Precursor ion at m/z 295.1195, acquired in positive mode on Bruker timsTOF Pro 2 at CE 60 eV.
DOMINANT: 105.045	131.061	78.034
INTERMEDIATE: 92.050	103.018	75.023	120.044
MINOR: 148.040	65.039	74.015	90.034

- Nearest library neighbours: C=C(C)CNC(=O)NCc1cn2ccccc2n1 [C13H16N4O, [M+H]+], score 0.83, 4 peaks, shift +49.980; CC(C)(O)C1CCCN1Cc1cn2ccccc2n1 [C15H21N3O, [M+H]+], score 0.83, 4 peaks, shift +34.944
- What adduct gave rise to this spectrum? [M+H]+
- What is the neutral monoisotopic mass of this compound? 294.1117
- Which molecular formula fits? C16H14N4O2
- Assign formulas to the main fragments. 131.061 C8H7N2+, 120.044 C7H6NO+, 103.018 C7H3O+, 92.050 C6H6N+, 75.023 C6H3+
- Assigned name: N1-({imidazo[1,2-a]pyridin-2-yl}methyl)benzene-1,3-dicarboxamide
- Enter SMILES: NC(=O)c1cccc(C(=O)NCc2cn3ccccc3n2)c1
